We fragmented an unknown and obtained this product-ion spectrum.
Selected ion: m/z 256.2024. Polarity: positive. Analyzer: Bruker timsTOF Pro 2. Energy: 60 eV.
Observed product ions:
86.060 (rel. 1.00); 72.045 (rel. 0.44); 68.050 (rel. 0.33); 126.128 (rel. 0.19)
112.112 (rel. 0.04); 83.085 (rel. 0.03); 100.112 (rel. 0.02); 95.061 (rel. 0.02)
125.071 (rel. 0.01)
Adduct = [M+H]+
Precursor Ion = C13H26N3O2+
Formula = C13H25N3O2
Smiles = CC1CCCCN1CCNC(=O)C1CC(O)CN1
